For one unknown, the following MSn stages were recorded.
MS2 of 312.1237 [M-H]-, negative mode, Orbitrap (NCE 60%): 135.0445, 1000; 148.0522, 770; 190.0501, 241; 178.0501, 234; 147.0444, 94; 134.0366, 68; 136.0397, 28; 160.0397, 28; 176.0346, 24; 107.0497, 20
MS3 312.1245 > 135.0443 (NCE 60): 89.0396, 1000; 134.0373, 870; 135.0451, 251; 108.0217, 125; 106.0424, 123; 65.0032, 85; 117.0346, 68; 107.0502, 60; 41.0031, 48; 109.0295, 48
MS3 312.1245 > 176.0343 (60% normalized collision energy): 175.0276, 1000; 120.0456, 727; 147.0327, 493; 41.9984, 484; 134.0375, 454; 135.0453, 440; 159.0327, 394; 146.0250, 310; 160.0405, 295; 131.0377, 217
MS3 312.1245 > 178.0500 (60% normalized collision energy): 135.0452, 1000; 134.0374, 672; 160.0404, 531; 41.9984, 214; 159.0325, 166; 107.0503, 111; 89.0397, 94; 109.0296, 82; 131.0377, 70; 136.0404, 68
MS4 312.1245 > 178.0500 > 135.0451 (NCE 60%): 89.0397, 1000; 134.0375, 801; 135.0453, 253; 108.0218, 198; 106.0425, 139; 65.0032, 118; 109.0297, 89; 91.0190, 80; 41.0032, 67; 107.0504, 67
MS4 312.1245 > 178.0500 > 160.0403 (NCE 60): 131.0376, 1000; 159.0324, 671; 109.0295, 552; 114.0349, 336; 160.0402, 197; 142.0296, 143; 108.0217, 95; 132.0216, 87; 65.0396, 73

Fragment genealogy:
C18H18NO4- -(C10H11NO2)-> C8H7O2-
C18H18NO4- -(C9H12O)-> C9H6NO3-
C18H18NO4- -(C9H10O)-> C9H8NO3- -(CHNO)-> C8H7O2-
C18H18NO4- -(C9H10O)-> C9H8NO3- -(H2O)-> C9H6NO2-
formula	C18H19NO4
smiles	COc1ccc(CCNC(=O)C=Cc2ccc(O)c(O)c2)cc1
name	N-Caffeoyl O-methyltyramine
